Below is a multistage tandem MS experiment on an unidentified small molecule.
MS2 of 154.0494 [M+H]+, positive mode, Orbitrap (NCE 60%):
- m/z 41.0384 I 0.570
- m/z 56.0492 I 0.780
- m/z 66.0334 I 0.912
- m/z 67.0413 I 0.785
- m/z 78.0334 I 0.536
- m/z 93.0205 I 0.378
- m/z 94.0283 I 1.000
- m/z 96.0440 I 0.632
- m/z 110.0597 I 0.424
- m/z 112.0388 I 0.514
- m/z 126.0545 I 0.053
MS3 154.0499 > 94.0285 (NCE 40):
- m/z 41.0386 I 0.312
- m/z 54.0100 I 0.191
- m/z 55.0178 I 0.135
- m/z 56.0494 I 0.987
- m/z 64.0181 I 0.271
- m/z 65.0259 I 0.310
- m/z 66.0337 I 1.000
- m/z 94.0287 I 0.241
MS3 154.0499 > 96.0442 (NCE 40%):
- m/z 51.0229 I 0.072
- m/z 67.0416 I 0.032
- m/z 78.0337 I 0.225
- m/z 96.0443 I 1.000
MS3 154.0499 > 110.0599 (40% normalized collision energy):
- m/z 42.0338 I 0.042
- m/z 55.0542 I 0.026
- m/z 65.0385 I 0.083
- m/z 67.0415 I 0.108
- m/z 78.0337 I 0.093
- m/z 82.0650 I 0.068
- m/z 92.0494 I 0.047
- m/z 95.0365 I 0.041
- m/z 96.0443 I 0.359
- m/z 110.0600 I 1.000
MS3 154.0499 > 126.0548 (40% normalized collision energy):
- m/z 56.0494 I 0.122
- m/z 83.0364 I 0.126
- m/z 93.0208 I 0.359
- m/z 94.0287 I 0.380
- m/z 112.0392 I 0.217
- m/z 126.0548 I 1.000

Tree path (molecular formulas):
C7H8NO3+ -(C2H4O2)-> C5H4NO+
C7H8NO3+ -(C2H2O2)-> C5H6NO+
C7H8NO3+ -(CO2)-> C6H8NO+
C7H8NO3+ -(CO)-> C6H8NO2+
- Identify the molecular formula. C7H7NO3
- What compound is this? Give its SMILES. Cn1c(C(=O)O)cccc1=O
